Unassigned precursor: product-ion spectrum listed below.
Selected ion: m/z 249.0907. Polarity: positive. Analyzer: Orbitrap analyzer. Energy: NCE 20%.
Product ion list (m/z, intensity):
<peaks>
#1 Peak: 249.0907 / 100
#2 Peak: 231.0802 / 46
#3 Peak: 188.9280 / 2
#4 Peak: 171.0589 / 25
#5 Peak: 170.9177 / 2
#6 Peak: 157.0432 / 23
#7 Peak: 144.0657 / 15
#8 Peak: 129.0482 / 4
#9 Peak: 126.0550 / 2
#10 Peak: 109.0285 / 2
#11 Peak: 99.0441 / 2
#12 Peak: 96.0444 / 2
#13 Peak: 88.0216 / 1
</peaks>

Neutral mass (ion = [M+H]+): 249.0907 - 1.0073 = 248.0834 Da.
Candidates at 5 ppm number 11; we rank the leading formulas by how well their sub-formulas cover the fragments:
C9H16N2O4S +1.4 ppm, 97%
C7H10F2N6O2 +0.4 ppm, 43%
C17H12O2 -1.2 ppm, 39%
Unlike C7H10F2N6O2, C9H16N2O4S can explain m/z 171.0589, namely as C7H11N2OS+.
C9H16N2O4S is favoured by the fragmentation data (+1.4 ppm; RDBE 3).
Fragment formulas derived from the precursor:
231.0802 C9H15N2O3S+, loss of water (H2O)
171.0589 C7H11N2OS+, loss of C2H6O3
157.0432 C6H9N2OS+, loss of C3H8O3
144.0657 C6H10NO3+, loss of C3H7NOS
129.0482 C5H9N2S+, loss of C4H8O4
Substructure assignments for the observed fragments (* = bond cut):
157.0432 *C(O)C1N=C(NCC)SC1*
129.0482 *C1N=C(NCC)SC1*
Annotated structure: 2-(Ethylamino)-5-(hydroxymethyl)-5,6,7,7a-tetrahydro-3aH-pyrano[3,2-d][1,3]thiazole-6,7-diol (C9H16N2O4S), OCC1OC2SC(NCC)=NC2C(O)C1O
